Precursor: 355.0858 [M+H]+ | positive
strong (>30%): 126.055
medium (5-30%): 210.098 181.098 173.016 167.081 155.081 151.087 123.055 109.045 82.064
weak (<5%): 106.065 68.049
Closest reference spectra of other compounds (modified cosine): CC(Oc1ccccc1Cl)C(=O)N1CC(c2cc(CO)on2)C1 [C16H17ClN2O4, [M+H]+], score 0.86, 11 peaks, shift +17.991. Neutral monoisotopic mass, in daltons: 354.0783. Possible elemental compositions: C16H16ClFN2O4 (+0.7 ppm), C12H14F4N4O2S (+3.3 ppm), C8H21F2N4O3PS2 (+6.9 ppm); 125 CHNOPSFCl formulas within 10 ppm. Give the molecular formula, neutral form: C16H16ClFN2O4. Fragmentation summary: 173.016 C8H7ClFO+, 155.081 C7H11N2O2+, 126.055 C6H8NO2+. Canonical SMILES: CC(Oc1ccc(F)cc1Cl)C(=O)N1CC(c2cc(CO)on2)C1. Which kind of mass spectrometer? Bruker timsTOF Pro 2. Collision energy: 40 eV. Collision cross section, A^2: 180.7.
